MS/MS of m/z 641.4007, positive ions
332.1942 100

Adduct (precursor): [2M+Na]+
Best-fit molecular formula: C16H27N3O3
Instrument: Bruker timsTOF Pro 2
Which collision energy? 20 eV
Collision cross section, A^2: 269.5
